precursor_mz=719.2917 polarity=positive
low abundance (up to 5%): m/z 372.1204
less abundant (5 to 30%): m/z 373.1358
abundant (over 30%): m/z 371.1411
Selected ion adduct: [2M+Na]+
If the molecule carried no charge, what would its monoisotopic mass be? 348.1508
Assigned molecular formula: C18H24N2O3S
MS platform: Bruker timsTOF Pro 2
Which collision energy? 20 eV
Collision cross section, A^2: 257.6
